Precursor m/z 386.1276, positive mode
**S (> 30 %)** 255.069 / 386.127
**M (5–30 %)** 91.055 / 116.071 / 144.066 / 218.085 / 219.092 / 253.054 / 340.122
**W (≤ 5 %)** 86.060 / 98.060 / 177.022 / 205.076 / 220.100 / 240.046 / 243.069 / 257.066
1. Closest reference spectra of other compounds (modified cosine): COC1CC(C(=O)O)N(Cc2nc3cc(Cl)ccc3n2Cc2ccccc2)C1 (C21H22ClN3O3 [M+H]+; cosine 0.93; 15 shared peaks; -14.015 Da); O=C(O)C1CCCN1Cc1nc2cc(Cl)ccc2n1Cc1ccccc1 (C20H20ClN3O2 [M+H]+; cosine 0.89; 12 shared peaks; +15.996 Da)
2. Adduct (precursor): [M+H]+
3. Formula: C20H20ClN3O3
4. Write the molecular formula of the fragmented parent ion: C20H21ClN3O3+
5. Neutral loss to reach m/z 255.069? C5H9NO3
6. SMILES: O=C(O)C1COCCN1Cc1nc2cc(Cl)ccc2n1Cc1ccccc1
7. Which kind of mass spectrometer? Bruker timsTOF Pro 2
8. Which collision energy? stepped 20/40/60 eV
9. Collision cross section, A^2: 190.3
